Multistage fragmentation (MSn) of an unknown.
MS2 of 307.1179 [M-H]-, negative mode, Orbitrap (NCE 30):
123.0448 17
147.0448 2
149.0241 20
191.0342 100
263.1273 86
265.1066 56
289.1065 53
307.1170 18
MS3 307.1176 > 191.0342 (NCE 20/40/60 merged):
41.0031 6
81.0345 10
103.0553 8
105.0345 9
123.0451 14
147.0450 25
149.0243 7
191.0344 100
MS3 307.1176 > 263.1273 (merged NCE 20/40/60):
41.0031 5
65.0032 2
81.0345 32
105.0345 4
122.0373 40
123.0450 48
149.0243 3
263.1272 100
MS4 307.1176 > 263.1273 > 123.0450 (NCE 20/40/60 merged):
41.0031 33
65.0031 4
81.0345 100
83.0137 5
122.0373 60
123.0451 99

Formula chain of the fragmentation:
C16H19O6- -(CO2)-> C15H19O4-
Formula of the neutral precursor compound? C16H20O6. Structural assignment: CC1CCCC(O)CC(=O)c2c(O)cc(O)cc2CC(=O)O1.
